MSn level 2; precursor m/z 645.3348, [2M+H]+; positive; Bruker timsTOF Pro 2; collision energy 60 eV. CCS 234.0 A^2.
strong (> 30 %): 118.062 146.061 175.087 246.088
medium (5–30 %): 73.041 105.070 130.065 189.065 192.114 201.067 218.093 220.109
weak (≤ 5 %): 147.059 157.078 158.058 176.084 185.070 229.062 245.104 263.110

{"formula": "C15H22N4O4", "rdbe": "7", "smiles": "CC(C)OCc1cccc(CNC(=O)NC(C(N)=O)C(N)=O)c1"}
